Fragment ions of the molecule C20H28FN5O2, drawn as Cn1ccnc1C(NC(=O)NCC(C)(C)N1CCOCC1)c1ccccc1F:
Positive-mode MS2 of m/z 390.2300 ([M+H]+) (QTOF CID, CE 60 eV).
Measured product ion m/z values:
[
70.065 3 [C4H8N+]
88.076 15 [C4H10NO+]
121.045 5
128.050 8
148.056 25
162.072 4
188.075 14 [C11H9FN2+]
189.083 100 [C11H10FN2+]
]
CCS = 190.0
